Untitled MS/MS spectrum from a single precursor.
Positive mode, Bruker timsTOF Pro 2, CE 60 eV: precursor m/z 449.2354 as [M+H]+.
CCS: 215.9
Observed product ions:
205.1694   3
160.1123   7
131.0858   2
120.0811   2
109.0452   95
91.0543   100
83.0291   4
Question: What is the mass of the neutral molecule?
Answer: 448.2275
Question: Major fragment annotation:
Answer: 160.1123 C11H14N+, 109.0452 C7H6F+, 91.0543 C7H7+
Question: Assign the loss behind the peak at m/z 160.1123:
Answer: C15H16FN3O2
Question: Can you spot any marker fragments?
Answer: 109.0452 = fluorobenzyl, 91.0543 = benzyl/tropylium
Question: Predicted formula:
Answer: C26H29FN4O2
Question: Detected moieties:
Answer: tertiary amine; urea; benzene ring; pyridine; pyrrolidine; aryl fluoride
Question: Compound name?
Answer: 3-(1-benzylpyrrolidin-3-yl)-3-ethyl-1-{1-[(4-fluorophenyl)methyl]-2-oxo-1,2-dihydropyridin-3-yl}urea
Question: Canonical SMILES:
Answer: CCN(C(=O)Nc1cccn(Cc2ccc(F)cc2)c1=O)C1CCN(Cc2ccccc2)C1
